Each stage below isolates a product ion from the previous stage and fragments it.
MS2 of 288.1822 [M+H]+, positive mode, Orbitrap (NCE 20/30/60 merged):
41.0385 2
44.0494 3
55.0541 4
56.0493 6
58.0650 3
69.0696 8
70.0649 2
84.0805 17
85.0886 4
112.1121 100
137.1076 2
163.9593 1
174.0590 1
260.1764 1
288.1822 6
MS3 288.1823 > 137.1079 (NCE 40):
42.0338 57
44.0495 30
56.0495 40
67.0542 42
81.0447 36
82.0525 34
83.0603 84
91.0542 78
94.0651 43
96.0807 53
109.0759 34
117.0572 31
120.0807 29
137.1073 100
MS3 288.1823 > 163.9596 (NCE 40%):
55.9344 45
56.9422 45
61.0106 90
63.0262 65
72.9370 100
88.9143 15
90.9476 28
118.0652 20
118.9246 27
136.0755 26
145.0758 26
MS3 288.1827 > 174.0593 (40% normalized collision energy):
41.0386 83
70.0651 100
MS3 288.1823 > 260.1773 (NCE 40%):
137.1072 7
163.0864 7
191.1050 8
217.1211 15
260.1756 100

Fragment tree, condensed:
C15H22N5O+ -(N2)-> C15H22N3O+
formula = C15H21N5O
smiles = OCc1cccc(-c2cn(CCN3CCCCC3)nn2)n1
